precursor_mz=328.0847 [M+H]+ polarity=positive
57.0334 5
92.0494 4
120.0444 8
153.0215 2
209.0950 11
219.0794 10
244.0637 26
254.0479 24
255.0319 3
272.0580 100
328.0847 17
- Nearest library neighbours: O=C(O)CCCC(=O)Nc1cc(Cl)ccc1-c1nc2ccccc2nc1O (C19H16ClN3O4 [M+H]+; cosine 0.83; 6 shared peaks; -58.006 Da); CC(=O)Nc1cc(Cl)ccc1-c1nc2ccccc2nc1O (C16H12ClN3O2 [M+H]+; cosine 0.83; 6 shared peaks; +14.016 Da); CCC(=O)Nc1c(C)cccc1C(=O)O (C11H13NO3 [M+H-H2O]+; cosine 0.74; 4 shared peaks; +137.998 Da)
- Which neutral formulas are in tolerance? C17H14ClN3O2 (-0.1 ppm), C10H19ClF4NO2P (-1.2 ppm), C13H15FN3O4P (-3.0 ppm); 33 CHNOPSFCl formulas within 5 ppm
- Formula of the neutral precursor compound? C17H14ClN3O2
- Fragment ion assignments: 272.0580 C14H11ClN3O+; 254.0479 C14H9ClN3+; 244.0637 C13H11ClN3+; 120.0444 C7H6NO+; 92.0494 C6H6N+; 57.0334 C3H5O+
- Write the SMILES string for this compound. [nH]1c(=O)c(-c2ccccc2NC(=O)CC)nc2cc(Cl)ccc12
- MS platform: Orbitrap ID-X
- Energy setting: stepped or merged NCE 15/20/60
